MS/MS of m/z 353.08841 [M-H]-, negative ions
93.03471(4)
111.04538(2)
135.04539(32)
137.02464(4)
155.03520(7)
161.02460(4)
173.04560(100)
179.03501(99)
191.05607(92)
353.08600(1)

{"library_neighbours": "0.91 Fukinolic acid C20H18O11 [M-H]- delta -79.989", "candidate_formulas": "C12H15ClN8O3 (+0.3 ppm), C16H18O9 (+1.7 ppm), C10H19F5N4S2 (-4.1 ppm), C18H18N4S2 (-4.5 ppm); 56 CHNOPSFCl formulas within 5 ppm", "formula": "C16H18O9", "fragments": "191.05607 C7H11O6-; 179.03501 C9H7O4-; 173.04560 C7H9O5-", "neutral_losses": "C9H6O3 (a caffeoyl unit) to 191.05607", "class": "Alcohols and polyols", "np_class": "Shikimates and Phenylpropanoids / Phenylpropanoids (C6-C3)", "smiles": "O=C(C=Cc1ccc(O)c(O)c1)OC1C(O)CC(O)(C(=O)O)CC1O", "reported_from": "Prunus domestica, Morus alba and 24 more", "instrument": "Orbitrap ID-X", "collision_energy": "30% (normalized)"}
